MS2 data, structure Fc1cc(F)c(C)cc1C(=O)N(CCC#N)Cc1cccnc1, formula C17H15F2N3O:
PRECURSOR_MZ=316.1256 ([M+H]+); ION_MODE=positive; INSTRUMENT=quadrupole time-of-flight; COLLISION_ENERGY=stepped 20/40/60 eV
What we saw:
strong (>30%): 92.0499 [C6H6N+] 155.0309 [C8H5F2O+] 316.1265 [C17H16F2N3O+]
medium (5-30%): 127.0358 [C7H5F2+]
weak (<5%): 65.0385 101.0202 107.0294 [C7H4F+] 142.0655 154.0467 [C8H6F2N+] 207.0734 [C11H9F2N2+] 263.0996 [C14H13F2N2O+]
Ion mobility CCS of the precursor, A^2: 173.7
